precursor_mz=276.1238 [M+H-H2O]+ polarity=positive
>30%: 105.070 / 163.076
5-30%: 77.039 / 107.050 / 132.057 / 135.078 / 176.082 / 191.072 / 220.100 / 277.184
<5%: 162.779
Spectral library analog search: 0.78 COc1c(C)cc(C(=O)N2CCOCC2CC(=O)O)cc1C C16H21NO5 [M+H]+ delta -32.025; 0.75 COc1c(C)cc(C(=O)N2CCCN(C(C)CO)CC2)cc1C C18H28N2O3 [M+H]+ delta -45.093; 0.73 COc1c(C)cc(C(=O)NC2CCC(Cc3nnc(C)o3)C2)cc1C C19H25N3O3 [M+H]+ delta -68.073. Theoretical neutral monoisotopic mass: 293.1263. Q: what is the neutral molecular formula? C15H19NO5. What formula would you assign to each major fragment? 163.076 C10H11O2+, 107.050 C7H7O+, 105.070 C8H9+. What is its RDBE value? 7. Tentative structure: COc1ccc2c(c1)CC(C(=O)NCC(C)C(=O)O)CO2. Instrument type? Bruker timsTOF Pro 2. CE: stepped 20/40/60 eV. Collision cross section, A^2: 162.5.
